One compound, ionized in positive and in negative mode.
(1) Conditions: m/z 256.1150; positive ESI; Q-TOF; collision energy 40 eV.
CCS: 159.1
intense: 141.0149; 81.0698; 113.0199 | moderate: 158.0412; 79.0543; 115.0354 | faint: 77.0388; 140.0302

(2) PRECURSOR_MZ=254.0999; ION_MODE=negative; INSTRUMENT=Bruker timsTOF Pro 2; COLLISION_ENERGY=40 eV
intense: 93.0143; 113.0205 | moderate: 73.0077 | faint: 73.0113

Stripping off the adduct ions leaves 255.1077 from 256.1150 as [M+H]+; 255.1072 from 254.0999 as [M-H]-.
Empirical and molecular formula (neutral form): C13H15F2NO2
What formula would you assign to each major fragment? from the [M-H]- precursor, 113.0205 C6H3F2-; 93.0143 C6H2F-; 73.0077 C6H-
Annotation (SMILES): O=C(NC1CCC(O)CC1)c1cc(F)cc(F)c1
